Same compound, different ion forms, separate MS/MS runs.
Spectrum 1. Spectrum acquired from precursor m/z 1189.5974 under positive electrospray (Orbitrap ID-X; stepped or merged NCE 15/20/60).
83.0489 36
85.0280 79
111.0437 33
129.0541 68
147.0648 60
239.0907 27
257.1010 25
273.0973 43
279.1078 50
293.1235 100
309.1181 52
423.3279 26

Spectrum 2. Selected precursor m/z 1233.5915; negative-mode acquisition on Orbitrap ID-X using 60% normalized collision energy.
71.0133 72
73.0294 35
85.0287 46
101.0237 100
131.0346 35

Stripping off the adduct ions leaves 1188.5901 from 1189.5974 as [M+H]+, 1188.5933 from 1233.5915 as [M+HCOO]-.
Proposed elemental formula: C58H92O25. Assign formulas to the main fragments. from the [M+H]+ precursor, 309.1181 C12H21O9+, 293.1235 C12H21O8+, 147.0648 C6H11O4+, 129.0541 C6H9O3+, 85.0280 C4H5O2+. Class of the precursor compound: Lipids and lipid-like molecules > Prenol lipids. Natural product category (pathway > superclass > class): Terpenoids > Triterpenoids > Oleanane triterpenoids. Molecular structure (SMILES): C=C1CCC2(C(=O)OC3OC(COC4OC(CO)C(OC5OC(C)C(O)C(O)C5O)C(O)C4O)C(O)C(O)C3O)CCC3(C)C(=CCC4C5(C)CCC(OC6OCC(O)C(O)C6OC6OC(C)C(O)C(O)C6O)C(C)(C)C5CCC43C)C2C1. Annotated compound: ciwujianoside B. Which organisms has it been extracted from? Eleutherococcus senticosus.
